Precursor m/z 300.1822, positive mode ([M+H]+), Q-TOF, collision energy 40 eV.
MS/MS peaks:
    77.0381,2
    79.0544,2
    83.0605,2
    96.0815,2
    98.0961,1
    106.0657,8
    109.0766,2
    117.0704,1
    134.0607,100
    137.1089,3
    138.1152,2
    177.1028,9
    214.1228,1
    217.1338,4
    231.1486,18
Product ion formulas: 231.1486 C14H19N2O+; 217.1338 C13H17N2O+; 177.1028 C10H13N2O+; 134.0607 C8H8NO+; 106.0657 C7H8N+
State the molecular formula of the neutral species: C16H21N5O
Degrees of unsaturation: 9
What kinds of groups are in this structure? amide; tertiary amine; benzene ring; piperidine
Molecular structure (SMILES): NC(=O)c1cccc(CN2CCCCC2Cn2ccnn2)c1
